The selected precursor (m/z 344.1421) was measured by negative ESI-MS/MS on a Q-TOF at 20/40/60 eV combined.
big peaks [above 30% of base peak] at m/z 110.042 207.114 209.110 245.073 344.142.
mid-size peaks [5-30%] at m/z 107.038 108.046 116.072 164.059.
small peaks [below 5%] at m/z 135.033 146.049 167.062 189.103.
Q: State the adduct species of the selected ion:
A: [M-H]-
Q: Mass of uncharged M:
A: 345.1489
Q: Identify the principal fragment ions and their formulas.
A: 209.110 C11H14FN2O-; 207.114 C11H15N2O2-; 189.103 C11H13N2O-; 164.059 C8H8N2O2-; 135.033 C7H5NO2-; 110.042 C6H5FN-; 108.046 C6H6NO-
Q: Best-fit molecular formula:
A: C18H20FN3O3
Q: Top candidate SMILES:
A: Cc1ccc(C(=O)N(CC(=O)Nc2ccc(F)cc2)C(C)C)c(=O)[nH]1
